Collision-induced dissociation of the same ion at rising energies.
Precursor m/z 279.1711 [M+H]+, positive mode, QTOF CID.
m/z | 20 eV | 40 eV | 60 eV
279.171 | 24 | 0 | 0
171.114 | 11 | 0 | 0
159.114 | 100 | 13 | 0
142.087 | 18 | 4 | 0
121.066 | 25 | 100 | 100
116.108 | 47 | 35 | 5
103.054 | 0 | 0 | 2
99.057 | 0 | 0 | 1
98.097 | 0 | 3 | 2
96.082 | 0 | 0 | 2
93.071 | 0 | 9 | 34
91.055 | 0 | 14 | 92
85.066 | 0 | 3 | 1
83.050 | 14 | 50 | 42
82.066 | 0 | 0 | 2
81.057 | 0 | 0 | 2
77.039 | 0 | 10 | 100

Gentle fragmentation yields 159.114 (C7H15N2O2+) as the main ion, while stronger fragmentation makes 121.066 (C8H9O+) the main ion.
Elemental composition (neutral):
C15H22N2O3
SMILES:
Cc1ccccc1OCCCN1CCOC(C(N)=O)C1
